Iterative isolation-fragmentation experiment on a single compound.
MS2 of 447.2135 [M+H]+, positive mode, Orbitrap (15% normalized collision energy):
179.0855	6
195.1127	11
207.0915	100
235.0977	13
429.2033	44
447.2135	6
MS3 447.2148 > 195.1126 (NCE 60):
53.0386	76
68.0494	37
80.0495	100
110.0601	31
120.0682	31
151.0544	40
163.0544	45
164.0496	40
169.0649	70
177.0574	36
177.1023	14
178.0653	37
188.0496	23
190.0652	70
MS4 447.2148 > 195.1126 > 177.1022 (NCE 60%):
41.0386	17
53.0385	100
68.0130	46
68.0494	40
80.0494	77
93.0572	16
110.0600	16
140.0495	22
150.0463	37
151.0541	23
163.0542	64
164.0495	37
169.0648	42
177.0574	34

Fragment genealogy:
C24H27N6O3+ -(C14H12N4O)-> C10H15N2O2+ -(H2O)-> C10H13N2O+
{"formula": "C24H26N6O3", "class": "Benzene and substituted derivatives / Biphenyls and derivatives", "smiles": "CCCc1nc(C(C)(C)O)c(C(=O)O)n1Cc1ccc(-c2ccccc2-c2nn[nH]n2)cc1", "name": "Olmesartan"}
